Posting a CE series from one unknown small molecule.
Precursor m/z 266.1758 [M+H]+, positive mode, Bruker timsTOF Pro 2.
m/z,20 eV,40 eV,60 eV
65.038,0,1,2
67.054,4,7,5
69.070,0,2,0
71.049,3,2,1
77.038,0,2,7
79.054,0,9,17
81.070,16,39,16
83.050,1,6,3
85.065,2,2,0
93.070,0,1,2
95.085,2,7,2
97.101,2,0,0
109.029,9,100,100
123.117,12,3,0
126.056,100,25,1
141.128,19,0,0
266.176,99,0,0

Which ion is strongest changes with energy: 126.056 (C6H8NO2+) at the low end, 109.029 (C6H5O2+) at the high end.
FORMULA: C15H23NO3
SMILES: Cc1ccc(C(=O)NC2CCCOC2CC(C)C)o1
